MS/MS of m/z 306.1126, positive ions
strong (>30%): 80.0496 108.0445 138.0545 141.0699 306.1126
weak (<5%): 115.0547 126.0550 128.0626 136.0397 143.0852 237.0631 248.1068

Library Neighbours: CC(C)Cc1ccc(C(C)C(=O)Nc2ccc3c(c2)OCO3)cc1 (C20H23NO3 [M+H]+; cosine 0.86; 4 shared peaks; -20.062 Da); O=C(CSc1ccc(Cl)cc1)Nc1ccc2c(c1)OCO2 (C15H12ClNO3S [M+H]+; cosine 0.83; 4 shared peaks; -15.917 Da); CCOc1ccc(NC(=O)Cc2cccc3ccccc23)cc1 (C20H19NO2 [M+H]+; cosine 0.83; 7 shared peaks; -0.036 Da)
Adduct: [M+H]+
Neutral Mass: 305.1052
Formula: C19H15NO3
Smiles: O=C(Cc1ccc2ccccc2c1)Nc1ccc2c(c1)OCO2
Name: N-(1,3-benzodioxol-5-yl)-2-(2-naphthyl)acetamide
Instrument: Orbitrap ID-X
Collision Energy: merged NCE 20/30/60
